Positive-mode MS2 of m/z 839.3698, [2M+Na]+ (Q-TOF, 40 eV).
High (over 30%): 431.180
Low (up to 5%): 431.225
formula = C21H24N6O3
fragments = 431.180 C21H24N6NaO3+
